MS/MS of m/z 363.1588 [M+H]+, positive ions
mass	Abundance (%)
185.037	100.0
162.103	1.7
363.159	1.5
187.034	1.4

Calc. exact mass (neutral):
362.1510
Possible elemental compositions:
C10H25Cl2FN8O (+0.8 ppm), C18H23ClN4O2 (+1.6 ppm), C17H24F2O6 (-7.1 ppm), C11H28ClN4O5P (+8.1 ppm); 86 CHNOPSFCl formulas within 10 ppm
Formula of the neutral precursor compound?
C18H23ClN4O2
Ion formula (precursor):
C18H24ClN4O2+
Major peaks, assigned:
185.037 C9H10ClO2+
Structure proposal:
COc1cc(CNC2CCN(c3ncccn3)CC2)cc(Cl)c1OC
MS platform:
Bruker timsTOF Pro 2
Which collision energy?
20 eV
CCS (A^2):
184.9
